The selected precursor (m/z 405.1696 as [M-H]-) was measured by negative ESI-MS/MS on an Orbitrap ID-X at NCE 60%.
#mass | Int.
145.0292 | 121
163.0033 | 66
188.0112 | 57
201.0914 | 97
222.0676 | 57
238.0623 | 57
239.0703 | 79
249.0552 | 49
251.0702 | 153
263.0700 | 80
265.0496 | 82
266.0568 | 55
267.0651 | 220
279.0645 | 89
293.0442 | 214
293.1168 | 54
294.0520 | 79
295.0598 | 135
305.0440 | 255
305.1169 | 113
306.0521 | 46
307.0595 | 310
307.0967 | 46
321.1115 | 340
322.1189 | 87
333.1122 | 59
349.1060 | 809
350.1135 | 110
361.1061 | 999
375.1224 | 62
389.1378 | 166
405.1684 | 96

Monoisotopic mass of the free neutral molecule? 406.1780
Identify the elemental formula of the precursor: C25H25O5-
Dominant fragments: 389.1378 C24H21O5-, 349.1060 C21H17O5-, 321.1115 C20H17O4-, 295.0598 C17H11O5-, 293.0442 C17H9O5-, 267.0651 C16H11O4-, 251.0702 C16H11O3-, 145.0292 C9H5O2-
What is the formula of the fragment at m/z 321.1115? C20H17O4-
What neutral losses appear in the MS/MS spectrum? C4H8 (butene) to 349.1060
What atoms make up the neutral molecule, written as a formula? C25H26O5
Total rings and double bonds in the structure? 13
Chemotaxonomic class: Phenylpropanoids and polyketides > Isoflavonoids > Isoflav-2-enes
Predicted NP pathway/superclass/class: Shikimates and Phenylpropanoids; Isoflavonoids; Isoflavones
Groups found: phenol; benzene ring; prenyl
Resolved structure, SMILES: CC(C)=CCc1cc(-c2coc3c(CC=C(C)C)c(O)cc(O)c3c2=O)ccc1O
Which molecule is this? isolupalbigenin
